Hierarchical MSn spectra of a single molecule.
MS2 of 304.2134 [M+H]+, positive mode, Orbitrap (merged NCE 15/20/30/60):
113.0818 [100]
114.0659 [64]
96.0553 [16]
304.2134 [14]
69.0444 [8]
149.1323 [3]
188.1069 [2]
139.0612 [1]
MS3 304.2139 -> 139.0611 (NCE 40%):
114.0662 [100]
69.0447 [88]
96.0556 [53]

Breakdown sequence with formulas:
C16H26N5O+ -(C11H19N)-> C5H7N4O+
Question: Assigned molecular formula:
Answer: C16H25N5O
Question: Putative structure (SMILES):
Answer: Cn1cnc(CNC(=O)NCC2C3CC4CC(C3)CC2C4)n1
Question: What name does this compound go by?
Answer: 1-[(adamantan-2-yl)methyl]-3-[(1-methyl-1H-1,2,4-triazol-3-yl)methyl]urea
